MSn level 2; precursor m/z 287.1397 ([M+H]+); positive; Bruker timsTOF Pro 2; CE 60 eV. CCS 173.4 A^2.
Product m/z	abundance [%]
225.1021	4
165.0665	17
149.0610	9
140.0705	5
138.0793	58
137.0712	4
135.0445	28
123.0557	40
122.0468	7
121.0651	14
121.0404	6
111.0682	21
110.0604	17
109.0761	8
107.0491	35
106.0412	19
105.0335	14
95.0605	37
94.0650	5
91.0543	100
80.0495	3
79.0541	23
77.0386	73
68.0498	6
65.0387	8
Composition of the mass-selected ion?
C16H19N2O3+
Peak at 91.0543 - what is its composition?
C7H7+
Precursor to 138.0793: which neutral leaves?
C9H9O2
Elemental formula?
C16H18N2O3
Can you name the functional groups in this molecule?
amide, methoxy, benzene ring, pyridine
Suggested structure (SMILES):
O=c1cc(C)c(NC(=O)c2ccc(C)c(OC)c2)cn1C
What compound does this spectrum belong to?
N-(1,4-dimethyl-6-oxo-1,6-dihydropyridin-3-yl)-3-methoxy-4-methylbenzamide
